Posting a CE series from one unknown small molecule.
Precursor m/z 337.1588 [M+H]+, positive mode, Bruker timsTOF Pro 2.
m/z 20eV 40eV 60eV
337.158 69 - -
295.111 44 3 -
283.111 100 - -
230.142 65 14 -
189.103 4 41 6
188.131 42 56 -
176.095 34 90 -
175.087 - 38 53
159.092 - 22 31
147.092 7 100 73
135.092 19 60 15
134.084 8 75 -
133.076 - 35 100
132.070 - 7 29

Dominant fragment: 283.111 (C13H19N2O3S+) at low energy, 133.076 (C8H9N2+) at high energy.
{"fragments": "295.111 C14H19N2O3S+, 283.111 C13H19N2O3S+, 230.142 C14H18N2O+, 189.103 C11H13N2O+, 188.131 C12H16N2+, 176.095 C10H12N2O+, 175.087 C10H11N2O+, 159.092 C10H11N2+", "formula": "C17H24N2O3S", "smiles": "CCCS(=O)(=O)CC(=O)N1CCN(CC2CC2)c2ccccc21"}
